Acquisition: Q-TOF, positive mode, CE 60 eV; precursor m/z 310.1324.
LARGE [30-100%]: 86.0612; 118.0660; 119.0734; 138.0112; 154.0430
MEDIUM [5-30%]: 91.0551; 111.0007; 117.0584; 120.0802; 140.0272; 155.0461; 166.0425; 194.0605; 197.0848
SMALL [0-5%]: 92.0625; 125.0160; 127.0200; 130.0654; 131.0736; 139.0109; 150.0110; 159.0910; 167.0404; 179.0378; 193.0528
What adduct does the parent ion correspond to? [M+H]+. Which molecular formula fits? C15H20ClN3O2. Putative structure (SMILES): O=C(C1CNCCO1)N1CCN(c2ccccc2Cl)CC1.
